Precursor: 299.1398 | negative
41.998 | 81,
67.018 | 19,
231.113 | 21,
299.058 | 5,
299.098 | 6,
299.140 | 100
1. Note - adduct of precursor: [M-H]-
2. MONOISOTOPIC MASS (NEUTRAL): 300.1474
3. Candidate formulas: C17H20N2O3 (-1.1 ppm), C13H24F3O2P (+1.6 ppm), C11H26Cl2N4O (-4.3 ppm); 17 CHNOPSFCl formulas within 5 ppm
4. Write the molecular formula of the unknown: C17H20N2O3
5. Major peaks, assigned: 231.113 C13H15N2O2-, 67.018 C4H3O-, 41.998 CNO-
6. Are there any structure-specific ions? 41.998 = cyanate
7. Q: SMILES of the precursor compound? Cc1ccc(C(=O)NCCCNC(=O)c2ccco2)cc1C
8. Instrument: Orbitrap ID-X
9. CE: NCE 20/30/60 merged
